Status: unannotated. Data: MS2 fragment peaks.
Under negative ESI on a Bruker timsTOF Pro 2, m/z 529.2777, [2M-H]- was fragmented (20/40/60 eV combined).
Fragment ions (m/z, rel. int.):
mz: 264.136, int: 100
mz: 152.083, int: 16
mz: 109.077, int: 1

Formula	C13H19N3O3
Smiles	CC(C)c1cc(C(=O)NCC2(C(=O)O)CCC2)n[nH]1
